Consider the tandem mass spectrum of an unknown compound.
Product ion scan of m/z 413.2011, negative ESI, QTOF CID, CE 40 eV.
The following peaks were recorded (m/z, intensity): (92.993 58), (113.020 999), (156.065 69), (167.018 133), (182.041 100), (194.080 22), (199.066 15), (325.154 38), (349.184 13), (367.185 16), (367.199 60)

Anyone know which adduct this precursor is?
[M+HCOO]-
Provide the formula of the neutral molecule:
C18H26F2N4O2
Proposed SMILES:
C1CN(CC(=O)N(C)C)CCC1NC(=O)NC(C)c1ccc(F)c(F)c1
